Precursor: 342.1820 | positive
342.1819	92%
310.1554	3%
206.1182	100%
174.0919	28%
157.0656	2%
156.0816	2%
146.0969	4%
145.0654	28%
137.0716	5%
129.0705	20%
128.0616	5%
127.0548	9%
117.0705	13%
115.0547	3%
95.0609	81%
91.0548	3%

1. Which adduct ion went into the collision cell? [M+H]+
2. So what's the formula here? C19H23N3O3
3. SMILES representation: COC(=O)C1CN(C(=O)CCc2cnn(C)c2)CC1c1ccccc1
4. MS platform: Bruker timsTOF Pro 2
5. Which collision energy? stepped 20/40/60 eV
6. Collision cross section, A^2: 185.8
